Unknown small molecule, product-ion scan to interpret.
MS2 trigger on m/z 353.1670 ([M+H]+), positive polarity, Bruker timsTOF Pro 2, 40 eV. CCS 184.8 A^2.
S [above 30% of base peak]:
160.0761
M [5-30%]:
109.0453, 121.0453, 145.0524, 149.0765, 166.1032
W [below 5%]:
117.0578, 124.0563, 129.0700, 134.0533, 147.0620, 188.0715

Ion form [M+H]+; neutral M computed as 353.1670 - 1.0073 = 352.1597.
57 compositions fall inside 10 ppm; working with C21H21FN2O2 (+2.9 ppm; RDBE 12).
Working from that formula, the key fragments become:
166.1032 C10H13FN+, loss of C11H9NO2
160.0761 C10H10NO+, loss of C11H12FNO
149.0765 C10H10F+, loss of C11H12N2O2
145.0524 C9H7NO+, loss of C12H15FNO
109.0453 C7H6F+, loss of C14H16N2O2; fluorobenzyl
Parts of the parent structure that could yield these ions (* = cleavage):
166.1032 *NCC1(c2ccccc2F)CC1
160.0761 *Cc1c[nH]c2ccc(OC)cc12
149.0765 *CC1(c2ccccc2F)CC1
145.0524 *c1c[nH]c2ccc(OC)cc12
Compound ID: N-{[1-(2-fluorophenyl)cyclopropyl]methyl}-2-(5-methoxy-1H-indol-3-yl)acetamide; molecular formula C21H21FN2O2; SMILES COc1ccc2[nH]cc(CC(=O)NCC3(c4ccccc4F)CC3)c2c1
